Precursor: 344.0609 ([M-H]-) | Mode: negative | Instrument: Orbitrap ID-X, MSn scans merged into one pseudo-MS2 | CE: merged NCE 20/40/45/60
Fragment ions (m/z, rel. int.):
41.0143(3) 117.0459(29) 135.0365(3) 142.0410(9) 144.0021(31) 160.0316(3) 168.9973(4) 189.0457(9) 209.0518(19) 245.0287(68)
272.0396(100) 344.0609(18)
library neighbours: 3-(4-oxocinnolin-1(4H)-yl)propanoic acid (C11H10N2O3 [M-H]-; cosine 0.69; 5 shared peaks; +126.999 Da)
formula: C17H13ClFN3O2
smiles: CCOC(=O)c1nc(Nc2ccc(F)c(Cl)c2)c2ccccc2n1
name: ethyl 4-[(3-chloro-4-fluorophenyl)amino]quinazoline-2-carboxylate
